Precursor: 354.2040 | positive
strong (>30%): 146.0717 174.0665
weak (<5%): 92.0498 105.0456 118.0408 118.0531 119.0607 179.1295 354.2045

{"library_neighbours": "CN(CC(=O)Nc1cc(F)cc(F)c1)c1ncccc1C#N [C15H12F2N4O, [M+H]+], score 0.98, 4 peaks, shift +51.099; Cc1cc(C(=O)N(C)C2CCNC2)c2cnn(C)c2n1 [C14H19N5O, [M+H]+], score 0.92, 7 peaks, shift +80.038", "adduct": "[M+H]+", "candidate_formulas": "C18H23N7O (+0.9 ppm), C15H32FN3OS2 (-1.0 ppm), C12H25F2N7O3 (-5.6 ppm), C15H27N7OS (-8.7 ppm); 37 CHNOPSFCl formulas within 10 ppm", "formula": "C18H23N7O", "fragments": "174.0665 C9H8N3O+; 146.0717 C8H8N3+; 119.0607 C7H7N2+", "smiles": "CCc1nc(C2CCN(C(=O)c3cc(C)nc4c3cnn4C)CC2)n[nH]1", "instrument": "Bruker timsTOF Pro 2", "collision_energy": "40 eV", "ccs": "188.7"}
